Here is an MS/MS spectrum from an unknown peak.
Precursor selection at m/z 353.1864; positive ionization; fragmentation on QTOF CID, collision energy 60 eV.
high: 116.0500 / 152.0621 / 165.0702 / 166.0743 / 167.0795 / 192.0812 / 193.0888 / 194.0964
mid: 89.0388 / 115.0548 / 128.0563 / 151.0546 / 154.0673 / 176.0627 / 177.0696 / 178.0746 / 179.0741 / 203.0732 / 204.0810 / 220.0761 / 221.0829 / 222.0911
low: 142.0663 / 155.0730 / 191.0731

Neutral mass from [M+H]+: 353.1864 - 1.0073 = 352.1791 Da.
There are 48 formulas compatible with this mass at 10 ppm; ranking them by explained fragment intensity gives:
C21H24N2O3 +1.2 ppm, 85%
C19H21FN6 -5.8 ppm, 77%
C12H29N6O2PS -5.4 ppm, 69%
C13H29ClN6OS -5.9 ppm, 67%
Looks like C21H24N2O3 is the answer: fragments fit, +1.2 ppm, RDBE 11.
Here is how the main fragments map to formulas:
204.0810 C15H10N+, loss of C6H15NO3
194.0964 C14H12N+, loss of C7H13NO3
193.0888 C14H11N+, loss of C7H14NO3
192.0812 C14H10N+, loss of C7H15NO3
165.0702 C13H9+, loss of C8H16N2O3
152.0621 C12H8+, loss of C9H17N2O3
116.0500 C8H6N+, loss of C13H19NO3
So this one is 2-{[3-({[(4-hydroxyoxan-4-yl)methyl]amino}methyl)phenoxy]methyl}benzonitrile, C21H24N2O3, with SMILES c1c(CNCC2(O)CCOCC2)cccc1OCc1ccccc1C#N.
